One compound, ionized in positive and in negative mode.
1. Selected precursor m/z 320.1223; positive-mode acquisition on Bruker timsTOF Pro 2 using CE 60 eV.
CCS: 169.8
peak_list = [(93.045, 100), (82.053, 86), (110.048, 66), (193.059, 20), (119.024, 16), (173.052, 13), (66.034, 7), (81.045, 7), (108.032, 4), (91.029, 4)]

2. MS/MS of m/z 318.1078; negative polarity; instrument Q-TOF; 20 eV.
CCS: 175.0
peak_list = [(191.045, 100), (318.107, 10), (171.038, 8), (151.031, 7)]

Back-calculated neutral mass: 319.1150 from 320.1223 as [M+H]+; 319.1151 from 318.1078 as [M-H]-.
Q: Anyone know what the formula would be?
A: C13H16F3N3O3
Q: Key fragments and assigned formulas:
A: from the [M-H]- precursor, 191.045 C7H6F3N2O-; 171.038 C7H5F2N2O-; 151.031 C7H4FN2O-
Q: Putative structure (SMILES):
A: CC1(NC(=O)Nc2ccnc(OCC(F)(F)F)c2)CCOC1
